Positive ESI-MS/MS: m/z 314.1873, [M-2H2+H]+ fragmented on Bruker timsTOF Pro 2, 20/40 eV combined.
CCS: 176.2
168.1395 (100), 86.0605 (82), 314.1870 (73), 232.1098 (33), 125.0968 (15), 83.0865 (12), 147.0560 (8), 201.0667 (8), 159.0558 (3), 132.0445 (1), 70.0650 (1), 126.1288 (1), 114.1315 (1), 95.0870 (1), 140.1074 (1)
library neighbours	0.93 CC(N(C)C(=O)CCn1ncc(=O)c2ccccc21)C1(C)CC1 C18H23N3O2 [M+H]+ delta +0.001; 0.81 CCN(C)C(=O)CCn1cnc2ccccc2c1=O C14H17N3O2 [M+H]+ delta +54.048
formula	C18H27N3O2
fragments	232.1098 C12H14N3O2+; 168.1395 C10H18NO+; 86.0605 C4H8NO+
smiles	CNC(=O)c1cccc(CCNC(=O)N2CCC(C)CC2C)c1
